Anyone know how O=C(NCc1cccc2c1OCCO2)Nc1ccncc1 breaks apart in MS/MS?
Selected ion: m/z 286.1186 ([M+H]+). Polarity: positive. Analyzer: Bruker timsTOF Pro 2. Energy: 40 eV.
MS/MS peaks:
strong (>30%): 95.061 [C5H7N2+]
medium (5-30%): 121.040 [C6H5N2O+] 149.060 [C9H9O2+]
weak (<5%): 78.035 [C5H4N+]
